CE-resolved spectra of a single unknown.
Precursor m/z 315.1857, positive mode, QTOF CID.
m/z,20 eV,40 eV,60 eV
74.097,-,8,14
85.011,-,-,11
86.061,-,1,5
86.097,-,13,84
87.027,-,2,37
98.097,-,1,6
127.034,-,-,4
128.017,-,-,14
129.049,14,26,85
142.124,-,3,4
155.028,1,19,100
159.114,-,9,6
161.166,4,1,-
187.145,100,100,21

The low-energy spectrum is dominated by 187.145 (C9H19N2O2+), the high-energy spectrum by 155.028 (C6H7N2OS+).
1. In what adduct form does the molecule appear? [M+H]+
2. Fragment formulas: 187.145 C9H19N2O2+; 155.028 C6H7N2OS+; 129.049 C5H9N2S+; 86.097 C5H12N+; 74.097 C4H12N+
3. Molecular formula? C14H26N4O2S
4. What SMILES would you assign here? CCN(CC)CCC(CO)NC(=O)Nc1nc(C)c(C)s1
5. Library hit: 3-[4-(diethylamino)-1-hydroxybutan-2-yl]-1-(4,5-dimethyl-1,3-thiazol-2-yl)urea
